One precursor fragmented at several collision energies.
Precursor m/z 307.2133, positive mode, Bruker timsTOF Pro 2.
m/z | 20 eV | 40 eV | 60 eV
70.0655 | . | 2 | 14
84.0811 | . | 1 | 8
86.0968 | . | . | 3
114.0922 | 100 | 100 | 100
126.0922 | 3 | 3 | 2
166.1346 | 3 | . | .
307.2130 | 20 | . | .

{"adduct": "[M+H]+", "fragments": "114.0922 C6H12NO+; 70.0655 C4H8N+", "formula": "C16H26N4O2", "name": "2-(morpholin-4-yl)-1-{2-[(1H-pyrazol-1-yl)methyl]piperidin-1-yl}propan-1-one", "smiles": "CC(C(=O)N1CCCCC1Cn1cccn1)N1CCOCC1"}
